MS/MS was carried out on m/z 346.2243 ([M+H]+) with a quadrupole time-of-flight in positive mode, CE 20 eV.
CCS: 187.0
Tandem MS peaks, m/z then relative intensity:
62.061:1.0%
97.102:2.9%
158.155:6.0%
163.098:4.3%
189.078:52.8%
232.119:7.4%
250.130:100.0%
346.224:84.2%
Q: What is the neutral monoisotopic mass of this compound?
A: 345.2165
Q: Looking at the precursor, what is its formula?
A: C18H28N5O2+
Q: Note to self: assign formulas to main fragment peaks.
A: 250.130 C11H16N5O2+; 232.119 C11H14N5O+; 189.078 C9H9N4O+; 163.098 C8H11N4+; 158.155 C9H20NO+
Q: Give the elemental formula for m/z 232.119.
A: C11H14N5O+
Q: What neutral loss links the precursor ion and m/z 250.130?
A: C7H12
Q: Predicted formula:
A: C18H27N5O2
Q: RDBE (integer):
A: 8
Q: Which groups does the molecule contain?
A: urea, pyridine, pyrazole
Q: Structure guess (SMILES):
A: Cc1nn(C)c2ncc(NC(=O)NCCOC3CCCCC3C)cc12
